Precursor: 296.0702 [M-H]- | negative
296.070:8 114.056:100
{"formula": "C14H16ClNO4", "smiles": "COc1ccc(CC(=O)N2CCCC2C(=O)O)c(Cl)c1", "name": "(2R)-1-[2-(2-chloro-4-methoxyphenyl)acetyl]pyrrolidine-2-carboxylic acid", "instrument": "Bruker timsTOF Pro 2", "collision_energy": "20 eV"}
